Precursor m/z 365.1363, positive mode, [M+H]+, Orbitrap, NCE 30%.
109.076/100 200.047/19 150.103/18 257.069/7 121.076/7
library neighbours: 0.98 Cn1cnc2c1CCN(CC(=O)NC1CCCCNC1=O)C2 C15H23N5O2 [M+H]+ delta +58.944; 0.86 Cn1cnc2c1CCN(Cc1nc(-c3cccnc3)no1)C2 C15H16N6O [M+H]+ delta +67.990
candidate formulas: C16H25ClO7 (+0.4 ppm), C10H18ClFN10O2 (+1.0 ppm), C17H21ClN4O3 (-3.3 ppm); 55 CHNOPSFCl formulas within 5 ppm
formula: C17H21ClN4O3
fragments: 257.069 C11H14ClN2O3+; 200.047 C9H11ClNO2+; 150.103 C8H12N3+; 121.076 C7H9N2+; 109.076 C6H9N2+
groups: amide; methoxy; tertiary amine; benzene ring; imidazole; aryl chloride
smiles: COc1cc(OC)c(NC(=O)CN2CCc3c(ncn3C)C2)cc1Cl
